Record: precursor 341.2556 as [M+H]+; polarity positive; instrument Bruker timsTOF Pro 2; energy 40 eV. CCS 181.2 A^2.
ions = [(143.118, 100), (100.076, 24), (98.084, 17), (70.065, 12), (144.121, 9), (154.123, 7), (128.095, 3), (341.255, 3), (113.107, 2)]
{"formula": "C17H32N4O3", "rdbe": "4", "smiles": "O=C(CN1CCN(CCO)CC1)NCCCN1CCCCCC1=O"}
